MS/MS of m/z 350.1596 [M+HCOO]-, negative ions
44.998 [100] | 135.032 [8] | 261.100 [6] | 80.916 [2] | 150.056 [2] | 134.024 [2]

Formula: C17H23NO4
Precursor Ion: C18H24NO6-
Fragments: 261.100 C14H15NO4-
Smiles: CCC1OCCC1C(=O)NC1CCOc2ccc(OC)cc21
Instrument: Orbitrap ID-X
Collision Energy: 60% (normalized)
